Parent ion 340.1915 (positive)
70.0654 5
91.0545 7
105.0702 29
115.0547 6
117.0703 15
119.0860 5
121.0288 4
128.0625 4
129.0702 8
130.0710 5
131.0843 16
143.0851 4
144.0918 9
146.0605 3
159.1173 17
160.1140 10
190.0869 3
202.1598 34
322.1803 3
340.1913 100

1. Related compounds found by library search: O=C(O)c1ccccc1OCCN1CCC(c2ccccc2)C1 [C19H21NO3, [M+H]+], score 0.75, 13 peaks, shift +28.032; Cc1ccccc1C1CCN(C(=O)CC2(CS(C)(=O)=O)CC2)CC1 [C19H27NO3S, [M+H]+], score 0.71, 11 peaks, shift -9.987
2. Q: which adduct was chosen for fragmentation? [M+H]+
3. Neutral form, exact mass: 339.1834
4. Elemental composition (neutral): C21H25NO3
5. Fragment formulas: 202.1598 C14H20N+, 159.1173 C12H15+, 105.0702 C8H9+
6. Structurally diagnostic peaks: 91.0545 = benzyl/tropylium; 70.0654 = pyrrolinium (proline/pyrrolidine immonium)
7. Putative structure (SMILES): Cc1ccccc1C1CC(C)N(CCOc2ccccc2C(=O)O)C1
8. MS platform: Bruker timsTOF Pro 2
9. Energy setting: stepped 20/40/60 eV
10. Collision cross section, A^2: 181.1
